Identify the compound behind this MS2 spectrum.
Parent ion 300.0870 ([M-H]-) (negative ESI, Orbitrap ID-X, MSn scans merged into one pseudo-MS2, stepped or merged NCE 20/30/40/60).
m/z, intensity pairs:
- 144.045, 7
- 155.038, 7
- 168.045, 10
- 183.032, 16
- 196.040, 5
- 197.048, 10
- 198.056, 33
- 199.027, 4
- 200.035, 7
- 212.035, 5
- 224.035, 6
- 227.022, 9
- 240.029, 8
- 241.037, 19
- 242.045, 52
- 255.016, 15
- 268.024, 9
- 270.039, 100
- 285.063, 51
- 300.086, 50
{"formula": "C16H15NO5", "smiles": "c12c(O)c(OC)c(OC)cc1n(C)c1c(O)cccc1c2=O", "name": "1,5-dihydroxy-2,3-dimethoxy-10-methyl-9-acridone", "reported_from": "Pleiospermium alatum, Glycosmis angustifolia, Glycosmis pentaphylla"}
